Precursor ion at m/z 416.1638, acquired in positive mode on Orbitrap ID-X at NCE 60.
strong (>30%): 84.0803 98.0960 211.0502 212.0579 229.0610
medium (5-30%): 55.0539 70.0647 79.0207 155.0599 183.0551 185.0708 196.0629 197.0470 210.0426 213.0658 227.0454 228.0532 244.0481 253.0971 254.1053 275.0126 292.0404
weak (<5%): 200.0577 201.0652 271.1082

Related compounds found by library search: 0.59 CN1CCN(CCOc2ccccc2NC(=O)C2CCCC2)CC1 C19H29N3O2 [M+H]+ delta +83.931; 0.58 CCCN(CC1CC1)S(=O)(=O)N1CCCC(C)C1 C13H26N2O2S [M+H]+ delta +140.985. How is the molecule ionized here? [M+H]+. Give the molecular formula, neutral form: C21H25N3O4S. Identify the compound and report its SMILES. CCCN1C(=O)c2cc(S(=O)(=O)N3CCCCC3C)ccc2Oc2cccnc21. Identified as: 8-[(2-METHYLPIPERIDINO)SULFONYL]-11-PROPYLPYRIDO[3,2-B][1,4]BENZOXAZEPIN-10(11H)-ONE.
